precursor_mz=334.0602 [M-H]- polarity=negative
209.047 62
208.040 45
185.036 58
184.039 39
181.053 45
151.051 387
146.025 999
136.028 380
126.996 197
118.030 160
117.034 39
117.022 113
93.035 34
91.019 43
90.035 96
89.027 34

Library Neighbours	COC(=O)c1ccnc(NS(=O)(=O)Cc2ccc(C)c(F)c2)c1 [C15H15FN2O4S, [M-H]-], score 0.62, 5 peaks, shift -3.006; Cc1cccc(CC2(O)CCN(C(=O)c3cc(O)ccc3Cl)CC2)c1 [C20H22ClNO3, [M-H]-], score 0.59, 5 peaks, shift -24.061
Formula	C15H14ClN3O4
Precursor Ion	C15H13ClN3O4-
Fragments	151.051 C7H7N2O2-; 146.025 C8H4NO2-; 126.996 C6H4ClO-
Smiles	COC(=O)c1n[nH]c2c1CN(C(=O)c1cc(O)ccc1Cl)CC2
Instrument	Bruker timsTOF Pro 2
Collision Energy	60 eV
Ccs	172.2
